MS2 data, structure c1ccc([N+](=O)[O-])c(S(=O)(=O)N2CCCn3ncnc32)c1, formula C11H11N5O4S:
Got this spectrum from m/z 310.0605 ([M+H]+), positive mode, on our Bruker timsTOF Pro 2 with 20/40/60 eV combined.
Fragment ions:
70.0399 -> I=6 C2H4N3+
82.0399 -> I=7 C3H4N3+
84.0554 -> I=5 C3H6N3+
96.0554 -> I=9 C4H6N3+
97.0632 -> I=9
109.0510 -> I=11 C4H5N4+
123.0668 -> I=100 C5H7N4+
124.0743 -> I=71
310.0610 -> I=96 C11H12N5O4S+
Collision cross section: 156.4
